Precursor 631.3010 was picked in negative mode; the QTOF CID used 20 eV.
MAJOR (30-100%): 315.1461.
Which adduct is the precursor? [2M-H]-. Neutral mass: 316.1535. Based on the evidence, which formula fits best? C16H20N4O3. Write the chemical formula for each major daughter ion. 315.1461 C16H19N4O3-.
